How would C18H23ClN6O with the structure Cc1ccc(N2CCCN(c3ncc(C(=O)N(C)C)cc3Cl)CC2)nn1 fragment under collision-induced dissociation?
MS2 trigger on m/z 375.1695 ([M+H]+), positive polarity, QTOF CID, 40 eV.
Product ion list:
**MINOR (<5%)** 169.017, 239.114, 266.133
**MODERATE (5-30%)** 122.072, 136.087, 148.087, 177.117, 193.017, 195.033, 197.048, 212.059, 226.076, 247.039, 294.135
**MAJOR (>30%)** 150.103, 176.119, 240.090, 330.112
